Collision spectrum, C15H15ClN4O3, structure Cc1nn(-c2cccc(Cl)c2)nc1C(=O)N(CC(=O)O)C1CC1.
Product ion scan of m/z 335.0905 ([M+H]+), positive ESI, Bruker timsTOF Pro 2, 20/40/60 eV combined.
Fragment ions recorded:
99.0002[4]|111.0003[10] C6H4Cl+|115.0299[3]|123.0001[2]|123.9957[4]|137.0159[2]|151.0066[13]|220.0287[100] C10H7ClN3O+
CCS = 177.5
